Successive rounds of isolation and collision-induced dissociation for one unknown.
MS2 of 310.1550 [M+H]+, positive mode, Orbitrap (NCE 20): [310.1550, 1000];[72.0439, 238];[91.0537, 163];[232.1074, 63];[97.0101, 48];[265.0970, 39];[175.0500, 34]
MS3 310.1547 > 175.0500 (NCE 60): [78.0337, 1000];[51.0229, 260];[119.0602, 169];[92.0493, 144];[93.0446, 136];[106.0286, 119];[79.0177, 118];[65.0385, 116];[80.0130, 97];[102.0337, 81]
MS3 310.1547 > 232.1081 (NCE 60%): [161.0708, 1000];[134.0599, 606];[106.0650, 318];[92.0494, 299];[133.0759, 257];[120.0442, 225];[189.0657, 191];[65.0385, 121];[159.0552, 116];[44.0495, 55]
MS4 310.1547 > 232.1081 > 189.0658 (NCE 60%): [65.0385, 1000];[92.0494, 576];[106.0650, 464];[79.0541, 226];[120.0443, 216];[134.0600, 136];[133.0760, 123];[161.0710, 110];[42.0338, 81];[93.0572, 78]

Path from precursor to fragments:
C18H20N3O2+ -(C9H13N)-> C9H7N2O2+
C18H20N3O2+ -(C6H6)-> C12H14N3O2+ -(C2H5N)-> C10H9N2O2+
FORMULA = C18H19N3O2
SMILES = Cc1nc2c(O)cc(C(=O)N(C)C)cc2n1Cc1ccccc1
